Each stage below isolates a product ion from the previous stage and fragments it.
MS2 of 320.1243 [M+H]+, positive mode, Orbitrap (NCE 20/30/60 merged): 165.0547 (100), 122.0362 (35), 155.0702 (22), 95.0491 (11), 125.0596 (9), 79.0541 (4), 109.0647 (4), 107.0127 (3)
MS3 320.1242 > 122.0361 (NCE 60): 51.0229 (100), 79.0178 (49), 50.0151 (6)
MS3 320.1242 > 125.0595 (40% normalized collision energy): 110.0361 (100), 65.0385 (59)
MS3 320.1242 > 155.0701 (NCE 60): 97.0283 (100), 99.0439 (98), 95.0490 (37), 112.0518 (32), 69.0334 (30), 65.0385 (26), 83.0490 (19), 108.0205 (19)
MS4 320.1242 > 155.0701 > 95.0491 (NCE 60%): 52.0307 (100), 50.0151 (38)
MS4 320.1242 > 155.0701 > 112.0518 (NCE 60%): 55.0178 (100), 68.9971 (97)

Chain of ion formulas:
C15H18N3O5+ -(C8H12N3O3)-> C7H6O2+
C15H18N3O5+ -(C8H9N3O3)-> C7H9O2+
formula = C15H17N3O5
smiles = N1C(=O)NC(=O)C12CCN(C(=O)c1cc(OC)cc(OC)c1)C2
